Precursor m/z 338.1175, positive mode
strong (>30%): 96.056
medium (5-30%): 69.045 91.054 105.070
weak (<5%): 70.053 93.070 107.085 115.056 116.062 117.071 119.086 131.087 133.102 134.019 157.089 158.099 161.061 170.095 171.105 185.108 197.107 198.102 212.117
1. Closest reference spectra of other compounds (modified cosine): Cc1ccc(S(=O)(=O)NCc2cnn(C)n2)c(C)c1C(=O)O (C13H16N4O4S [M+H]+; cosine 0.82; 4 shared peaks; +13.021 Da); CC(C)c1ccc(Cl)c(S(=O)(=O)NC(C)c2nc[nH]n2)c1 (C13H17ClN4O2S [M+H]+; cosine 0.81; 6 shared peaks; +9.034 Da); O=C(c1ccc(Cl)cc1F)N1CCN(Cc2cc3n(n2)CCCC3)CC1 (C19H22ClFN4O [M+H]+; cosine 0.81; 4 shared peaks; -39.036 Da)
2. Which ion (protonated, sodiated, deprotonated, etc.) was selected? [M+H]+
3. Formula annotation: C15H19N3O4S
4. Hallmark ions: 91.054 = benzyl/tropylium
5. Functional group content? carboxylic acid; sulfonamide; benzene ring; pyrazole
6. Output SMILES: OC(=O)Cc1c(C)cc(C)c(S(=O)(=O)Nc2cnn(C)c2)c1C
7. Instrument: Bruker timsTOF Pro 2
8. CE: 60 eV
9. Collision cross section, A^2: 170.3
